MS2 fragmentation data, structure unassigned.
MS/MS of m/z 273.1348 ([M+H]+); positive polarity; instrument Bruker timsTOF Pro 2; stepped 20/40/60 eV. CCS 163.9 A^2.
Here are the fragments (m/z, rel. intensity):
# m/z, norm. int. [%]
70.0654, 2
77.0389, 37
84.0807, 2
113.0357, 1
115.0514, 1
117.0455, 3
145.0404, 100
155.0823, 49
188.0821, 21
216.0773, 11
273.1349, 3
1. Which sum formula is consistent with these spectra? C14H16N4O2
2. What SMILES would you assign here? CN(CC(=O)NC1CC1)c1nc(-c2ccccc2)no1
